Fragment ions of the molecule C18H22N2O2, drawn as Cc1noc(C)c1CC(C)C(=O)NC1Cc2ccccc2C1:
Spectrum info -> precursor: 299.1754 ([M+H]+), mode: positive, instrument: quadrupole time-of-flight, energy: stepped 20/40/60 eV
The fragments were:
91.055	17	C7H7+
96.082	4	C6H10N+
110.061	19	C6H8NO+
115.055	43	C9H7+
117.071	79	C9H9+
124.076	3	C7H10NO+
134.097	19	C9H12N+
138.092	23	C8H12NO+
166.087	7	C9H12NO2+
183.114	17	C9H15N2O2+
299.176	100	C18H23N2O2+
